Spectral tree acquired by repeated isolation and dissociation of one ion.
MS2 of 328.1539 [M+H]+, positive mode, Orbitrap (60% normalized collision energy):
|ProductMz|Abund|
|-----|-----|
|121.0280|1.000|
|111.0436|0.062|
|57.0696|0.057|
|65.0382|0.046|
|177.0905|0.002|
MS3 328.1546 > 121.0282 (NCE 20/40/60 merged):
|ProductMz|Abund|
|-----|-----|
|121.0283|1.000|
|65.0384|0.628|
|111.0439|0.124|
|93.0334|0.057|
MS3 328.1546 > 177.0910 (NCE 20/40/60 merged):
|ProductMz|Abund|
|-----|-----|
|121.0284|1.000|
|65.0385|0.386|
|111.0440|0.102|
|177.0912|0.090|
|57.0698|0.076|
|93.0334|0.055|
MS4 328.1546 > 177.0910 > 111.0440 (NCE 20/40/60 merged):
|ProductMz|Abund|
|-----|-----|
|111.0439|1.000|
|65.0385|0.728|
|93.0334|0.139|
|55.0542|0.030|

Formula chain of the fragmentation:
C19H22NO4+ -(C12H17NO2)-> C7H5O2+
C19H22NO4+ -(C8H9NO2)-> C11H13O2+
Question: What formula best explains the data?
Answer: C19H21NO4
Question: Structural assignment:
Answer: COC(=O)c1ccccc1NC(=O)c1ccc(OCC(C)C)cc1
